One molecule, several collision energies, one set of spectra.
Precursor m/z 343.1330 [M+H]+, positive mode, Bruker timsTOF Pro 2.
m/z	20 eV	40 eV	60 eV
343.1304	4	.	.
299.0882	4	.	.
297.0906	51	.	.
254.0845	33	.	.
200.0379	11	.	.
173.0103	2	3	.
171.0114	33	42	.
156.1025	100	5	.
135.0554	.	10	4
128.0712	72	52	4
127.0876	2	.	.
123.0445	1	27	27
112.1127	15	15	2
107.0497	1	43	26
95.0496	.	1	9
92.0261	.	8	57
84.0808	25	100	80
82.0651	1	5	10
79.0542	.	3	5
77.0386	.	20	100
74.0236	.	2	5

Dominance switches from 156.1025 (C8H14NO2+) to 77.0386 (C6H5+) across the collision energy range.
Can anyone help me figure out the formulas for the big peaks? 297.0906 C13H17N2O4S+; 254.0845 C12H16NO3S+; 200.0379 C8H10NO3S+; 171.0114 C7H7O3S+; 156.1025 C8H14NO2+; 128.0712 C6H10NO2+; 123.0445 C7H7O2+; 112.1127 C7H14N+
Composition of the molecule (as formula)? C15H22N2O5S
Candidate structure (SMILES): CCOC(=O)N1CCC(NS(=O)(=O)c2ccc(OC)cc2)CC1
